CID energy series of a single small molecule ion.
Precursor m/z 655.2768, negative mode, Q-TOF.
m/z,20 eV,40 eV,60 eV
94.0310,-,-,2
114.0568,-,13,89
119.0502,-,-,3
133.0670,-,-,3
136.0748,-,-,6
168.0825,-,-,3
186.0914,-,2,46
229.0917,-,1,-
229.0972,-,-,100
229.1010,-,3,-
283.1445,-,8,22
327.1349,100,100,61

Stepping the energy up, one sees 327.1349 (C18H19N2O4-) lose its lead to 229.0972 (C13H13N2O2-).
Precursor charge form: [2M-H]-. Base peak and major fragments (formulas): 327.1349 C18H19N2O4-, 283.1445 C17H19N2O2-, 229.0972 C13H13N2O2-, 186.0914 C12H12NO-, 114.0568 C5H8NO2-. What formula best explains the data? C18H20N2O4. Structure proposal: c1(CCC(=O)N2CCC(C(=O)O)C2)ncc(-c2ccc(C)cc2)o1.
